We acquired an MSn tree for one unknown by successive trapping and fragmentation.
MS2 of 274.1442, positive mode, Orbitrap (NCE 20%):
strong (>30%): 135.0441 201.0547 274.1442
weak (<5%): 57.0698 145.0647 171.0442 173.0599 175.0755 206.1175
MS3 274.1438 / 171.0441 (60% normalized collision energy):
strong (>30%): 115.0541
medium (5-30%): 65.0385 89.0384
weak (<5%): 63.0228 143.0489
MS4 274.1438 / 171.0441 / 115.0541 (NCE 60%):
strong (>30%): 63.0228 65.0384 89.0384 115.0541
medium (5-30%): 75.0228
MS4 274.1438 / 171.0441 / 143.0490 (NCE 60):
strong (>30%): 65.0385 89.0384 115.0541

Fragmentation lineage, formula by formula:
C16H20NO3+, minus C5H13NO gives C11H7O2+, minus C2O2 gives C9H7+
C16H20NO3+, minus C5H13NO gives C11H7O2+, minus CO gives C10H7O+
Precursor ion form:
[M+H]+
Elemental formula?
C16H19NO3
Natural-product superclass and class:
Shikimates and Phenylpropanoids / Phenylpropanoids (C6-C3)
Resolved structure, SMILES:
CC(C)CNC(=O)C=CC=Cc1ccc2c(c1)OCO2
What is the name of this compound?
Piperlonguminine
